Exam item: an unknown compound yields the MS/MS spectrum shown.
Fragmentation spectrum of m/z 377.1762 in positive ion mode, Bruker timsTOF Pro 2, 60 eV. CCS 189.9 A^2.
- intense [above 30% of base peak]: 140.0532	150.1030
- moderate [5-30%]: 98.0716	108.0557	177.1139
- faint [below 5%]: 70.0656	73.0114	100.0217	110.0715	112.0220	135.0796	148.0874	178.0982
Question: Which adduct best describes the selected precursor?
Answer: [M+H]+
Question: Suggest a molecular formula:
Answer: C17H24N6O2S
Question: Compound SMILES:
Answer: CC(C)(NC(=O)NC1CCCN(c2ccn(C)n2)C1=O)c1nc(C)cs1
